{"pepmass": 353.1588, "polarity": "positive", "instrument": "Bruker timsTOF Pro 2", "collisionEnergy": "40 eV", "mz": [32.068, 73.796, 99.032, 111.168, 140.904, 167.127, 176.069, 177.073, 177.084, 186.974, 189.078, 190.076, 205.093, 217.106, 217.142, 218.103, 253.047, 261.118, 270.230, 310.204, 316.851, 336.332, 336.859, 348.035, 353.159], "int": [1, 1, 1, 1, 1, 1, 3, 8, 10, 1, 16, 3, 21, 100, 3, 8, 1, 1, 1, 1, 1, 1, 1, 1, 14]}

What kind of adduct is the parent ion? [M+Na]+
Mass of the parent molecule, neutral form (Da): 330.1692
Proposed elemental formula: C17H22N4O3
Which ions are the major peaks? 217.106 C9H14N4NaO+; 189.078 C9H9N4O+; 177.073 C6H10N4NaO+
Structural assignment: O=C(CCC1CCCO1)NCc1nc(COc2ccccc2)n[nH]1
Chemical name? 3-(oxolan-2-yl)-N-{[3-(phenoxymethyl)-1H-1,2,4-triazol-5-yl]methyl}propanamide
